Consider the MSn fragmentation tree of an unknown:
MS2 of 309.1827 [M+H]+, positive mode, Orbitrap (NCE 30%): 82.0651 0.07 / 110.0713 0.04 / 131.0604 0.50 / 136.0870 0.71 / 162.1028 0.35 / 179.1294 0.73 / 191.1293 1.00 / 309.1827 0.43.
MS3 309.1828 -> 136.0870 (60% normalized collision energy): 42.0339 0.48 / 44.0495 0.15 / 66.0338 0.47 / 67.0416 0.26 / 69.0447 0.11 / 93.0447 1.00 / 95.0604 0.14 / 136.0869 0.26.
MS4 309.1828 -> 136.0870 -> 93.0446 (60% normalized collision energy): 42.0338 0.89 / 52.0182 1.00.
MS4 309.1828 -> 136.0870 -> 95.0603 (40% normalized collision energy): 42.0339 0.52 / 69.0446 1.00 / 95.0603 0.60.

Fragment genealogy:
C17H21N6+ -(C10H11N3)-> C7H10N3+ -(C2H5N)-> C5H5N2+
C17H21N6+ -(C10H11N3)-> C7H10N3+ -(C2H3N)-> C5H7N2+
- What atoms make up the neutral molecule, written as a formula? C17H20N6
- SMILES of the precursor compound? Cc1nccc(N2CCN(Cc3nc4ccccc4[nH]3)CC2)n1
